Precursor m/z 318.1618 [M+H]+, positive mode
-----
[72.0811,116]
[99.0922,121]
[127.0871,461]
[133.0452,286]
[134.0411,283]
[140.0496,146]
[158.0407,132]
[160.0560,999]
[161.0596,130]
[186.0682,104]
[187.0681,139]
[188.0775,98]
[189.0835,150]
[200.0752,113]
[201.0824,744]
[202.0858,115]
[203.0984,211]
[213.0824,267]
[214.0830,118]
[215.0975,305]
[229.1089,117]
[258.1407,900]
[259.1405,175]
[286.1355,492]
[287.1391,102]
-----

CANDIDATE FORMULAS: C11H26Cl2FN5 (-1.3 ppm), C17H20FN3O2 (+1.8 ppm), C16H25ClFNO2 (-4.0 ppm), C12H20F5N3O (+5.9 ppm), C12H26F2NO4P (-7.0 ppm); 29 CHNOPSFCl formulas within 10 ppm
FORMULA: C17H20FN3O2
FRAGMENTS: 286.1355 C16H17FN3O+; 258.1407 C15H17FN3+; 215.0975 C13H12FN2+; 213.0824 C13H10FN2+; 203.0984 C12H12FN2+; 201.0824 C12H10FN2+; 160.0560 C10H7FN+; 127.0871 C6H11N2O+
GROUPS: lactam, methoxy, benzene ring, pyridine, piperazine, aryl fluoride
SMILES: CCN1CCN(c2cc(COC)nc3ccc(F)cc23)CC1=O
INSTRUMENT: Bruker timsTOF Pro 2
COLLISION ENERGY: 40 eV
CCS: 176.0
